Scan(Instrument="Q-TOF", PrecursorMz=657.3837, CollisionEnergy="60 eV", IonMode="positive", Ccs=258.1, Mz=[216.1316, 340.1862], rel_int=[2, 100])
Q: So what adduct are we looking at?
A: [2M+Na]+
Q: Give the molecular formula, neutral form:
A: C15H23N7O
Q: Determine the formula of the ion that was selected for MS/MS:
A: C30H46N14NaO2+
Q: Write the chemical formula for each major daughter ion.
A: 340.1862 C15H23N7NaO+
Q: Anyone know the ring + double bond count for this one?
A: 8
